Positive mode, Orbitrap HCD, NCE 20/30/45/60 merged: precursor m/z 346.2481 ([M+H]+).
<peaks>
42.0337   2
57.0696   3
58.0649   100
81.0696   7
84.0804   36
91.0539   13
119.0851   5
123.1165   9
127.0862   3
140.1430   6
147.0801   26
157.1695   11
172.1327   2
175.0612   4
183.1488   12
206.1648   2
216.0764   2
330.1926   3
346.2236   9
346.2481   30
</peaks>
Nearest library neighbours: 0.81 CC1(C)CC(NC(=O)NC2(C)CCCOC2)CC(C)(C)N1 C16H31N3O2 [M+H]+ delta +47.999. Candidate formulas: C15H32ClN7 (+0.2 ppm), C15H31F4N3O (+1.4 ppm), C13H28FN9O (+2.1 ppm), C20H31N3O2 (-2.3 ppm); 7 CHNOPSFCl formulas within 5 ppm. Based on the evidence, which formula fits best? C20H31N3O2. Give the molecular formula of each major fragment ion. 183.1488 C10H19N2O+, 157.1695 C9H21N2+, 147.0801 C10H11O+, 123.1165 C9H15+, 91.0539 C7H7+, 84.0804 C5H10N+, 81.0696 C6H9+, 58.0649 C3H8N+. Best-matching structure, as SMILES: CC1(C)CC(NC(=O)NC2CCCOc3ccccc32)CC(C)(C)N1.
